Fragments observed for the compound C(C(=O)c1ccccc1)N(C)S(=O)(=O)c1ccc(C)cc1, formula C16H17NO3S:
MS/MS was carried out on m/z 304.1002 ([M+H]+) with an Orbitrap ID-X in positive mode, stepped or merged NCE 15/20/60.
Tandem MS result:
mz,intensity,formula
91.054,67,C7H7+
117.057,29,C8H7N+
132.081,100,C9H10N+
148.076,31,C9H10NO+
149.083,28,C9H11NO+
155.016,16,C7H7O2S+
304.100,27,C16H18NO3S+
